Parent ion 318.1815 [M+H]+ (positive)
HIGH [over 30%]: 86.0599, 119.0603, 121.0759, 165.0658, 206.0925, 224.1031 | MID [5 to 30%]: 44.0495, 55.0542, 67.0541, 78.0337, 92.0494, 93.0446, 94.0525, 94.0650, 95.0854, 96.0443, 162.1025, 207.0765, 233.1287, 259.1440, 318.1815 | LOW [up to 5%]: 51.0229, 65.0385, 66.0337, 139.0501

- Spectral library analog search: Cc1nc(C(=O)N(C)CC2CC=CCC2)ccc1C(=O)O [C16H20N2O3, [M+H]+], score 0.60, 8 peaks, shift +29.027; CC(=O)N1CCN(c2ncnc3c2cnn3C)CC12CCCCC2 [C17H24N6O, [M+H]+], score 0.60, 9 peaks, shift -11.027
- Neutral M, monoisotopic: 317.1739
- what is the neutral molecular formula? C17H23N3O3
- Proposed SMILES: CC(=O)N1CCN(c2cccc(C(=O)O)n2)CC12CCCCC2
- Instrument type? Orbitrap ID-X, MSn scans merged into one pseudo-MS2
- Which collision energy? NCE 20/30/40/60 merged
